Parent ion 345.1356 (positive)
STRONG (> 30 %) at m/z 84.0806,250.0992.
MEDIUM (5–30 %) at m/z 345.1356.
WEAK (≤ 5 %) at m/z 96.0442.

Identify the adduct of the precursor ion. [M+H]+. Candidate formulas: C13H22F2O8 (+0.1 ppm), C9H21FN6O5S (+1.5 ppm), C19H21ClN2O2 (-2.4 ppm), C12H17F5N4O2 (+3.4 ppm); 37 CHNOPSFCl formulas within 5 ppm. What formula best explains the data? C19H21ClN2O2. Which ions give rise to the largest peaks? 250.0992 C14H17ClNO+, 96.0442 C5H6NO+, 84.0806 C5H10N+. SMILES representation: O=C(CCc1cccc(Cl)c1)N1CCCC(Oc2ccncc2)C1. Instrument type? Orbitrap ID-X. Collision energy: 20% (normalized).
